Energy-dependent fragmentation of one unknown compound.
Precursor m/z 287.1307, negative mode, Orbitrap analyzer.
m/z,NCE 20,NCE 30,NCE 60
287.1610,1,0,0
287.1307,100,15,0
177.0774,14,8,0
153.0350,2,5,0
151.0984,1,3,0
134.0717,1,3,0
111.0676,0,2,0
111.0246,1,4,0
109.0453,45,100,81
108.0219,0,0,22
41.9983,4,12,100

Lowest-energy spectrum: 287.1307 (C15H16FN4O-) on top. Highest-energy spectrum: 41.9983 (CNO-) on top.
- PRECURSOR_TYPE: [M-H]-
- MS2 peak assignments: 177.0774 C8H9N4O-, 109.0453 C7H6F-, 41.9983 CNO-
- Neutral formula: C15H17FN4O
- Enter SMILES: Cc1nc2n(n1)CC(NC(=O)Cc1ccc(F)cc1)CC2
